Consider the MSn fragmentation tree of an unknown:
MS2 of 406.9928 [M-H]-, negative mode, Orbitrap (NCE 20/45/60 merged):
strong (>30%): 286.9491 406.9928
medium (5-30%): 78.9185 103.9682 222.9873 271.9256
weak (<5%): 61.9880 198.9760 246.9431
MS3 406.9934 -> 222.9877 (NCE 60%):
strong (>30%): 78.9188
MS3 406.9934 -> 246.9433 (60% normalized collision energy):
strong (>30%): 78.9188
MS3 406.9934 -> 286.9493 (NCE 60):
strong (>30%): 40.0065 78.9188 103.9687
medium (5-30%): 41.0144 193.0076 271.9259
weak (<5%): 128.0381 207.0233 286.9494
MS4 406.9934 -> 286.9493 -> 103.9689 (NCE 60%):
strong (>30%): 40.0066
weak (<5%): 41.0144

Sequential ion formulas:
C14H12BrN6O2S- -(C6H4N6)-> C8H8BrO2S-
Question: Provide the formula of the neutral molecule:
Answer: C14H13BrN6O2S
Question: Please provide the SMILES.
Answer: CCc1cc(S(=O)(=O)Nc2ncnn2-c2ncccn2)ccc1Br
